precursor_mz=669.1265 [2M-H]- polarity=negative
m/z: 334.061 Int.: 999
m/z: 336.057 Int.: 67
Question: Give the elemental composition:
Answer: C15H14ClN3O4
Question: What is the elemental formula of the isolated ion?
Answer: C30H27Cl2N6O8-
Question: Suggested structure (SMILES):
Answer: COC(=O)c1n[nH]c2c1CN(C(=O)c1cc(O)ccc1Cl)CC2
Question: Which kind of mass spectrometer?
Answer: Bruker timsTOF Pro 2
Question: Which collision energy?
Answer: 20 eV
Question: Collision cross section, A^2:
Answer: 238.8
